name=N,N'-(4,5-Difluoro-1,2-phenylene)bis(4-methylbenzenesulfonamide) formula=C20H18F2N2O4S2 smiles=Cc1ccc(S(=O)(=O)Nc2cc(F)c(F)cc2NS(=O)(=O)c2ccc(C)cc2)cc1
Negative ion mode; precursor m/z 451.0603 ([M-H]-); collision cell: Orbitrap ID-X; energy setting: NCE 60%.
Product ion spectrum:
major, over 30%: 63.9619 [O2S-], 155.0164. moderate, 5 to 30%: 91.0547 [C7H7-], 231.0729. minor, up to 5%: 107.0496, 232.0809.
